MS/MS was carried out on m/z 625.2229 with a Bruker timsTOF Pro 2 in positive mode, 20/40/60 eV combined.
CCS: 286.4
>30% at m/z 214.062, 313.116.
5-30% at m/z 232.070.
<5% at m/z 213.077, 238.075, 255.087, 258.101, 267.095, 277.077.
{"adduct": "[2M+H]+", "formula": "C13H12N8O2", "fragments": "313.116 C13H13N8O2+; 214.062 C11H8N3O2+; 213.077 C11H9N4O+", "smiles": "NC(=O)c1cc(C(=O)NCc2nnn[nH]2)nn1-c1ccccc1"}
